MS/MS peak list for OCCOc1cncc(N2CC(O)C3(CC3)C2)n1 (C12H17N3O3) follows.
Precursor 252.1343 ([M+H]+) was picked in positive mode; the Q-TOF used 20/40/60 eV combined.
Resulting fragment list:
small [up to 5%]	96.0558,118.0654
medium [5 to 30%]	124.0510,94.0653,190.0981,95.0240
large [over 30%]	252.1348,208.1086
